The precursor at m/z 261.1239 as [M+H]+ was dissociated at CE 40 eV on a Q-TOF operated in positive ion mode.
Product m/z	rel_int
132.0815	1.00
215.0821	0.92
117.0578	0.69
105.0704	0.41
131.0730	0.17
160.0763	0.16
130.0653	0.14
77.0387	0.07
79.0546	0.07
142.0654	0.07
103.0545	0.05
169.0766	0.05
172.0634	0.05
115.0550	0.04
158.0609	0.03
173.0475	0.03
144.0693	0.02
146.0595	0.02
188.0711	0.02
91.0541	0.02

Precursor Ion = C14H17N2O3+
Fragments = 215.0821 C12H11N2O2+; 172.0634 C10H8N2O+; 169.0766 C11H9N2+; 158.0609 C10H8NO+; 105.0704 C8H9+; 103.0545 C8H7+; 77.0387 C6H5+
Neutral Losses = C2H6O (ethanol) to 215.0821
Formula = C14H16N2O3
Smiles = CCOC(=O)c1nn(-c2ccc(C)cc2C)cc1O
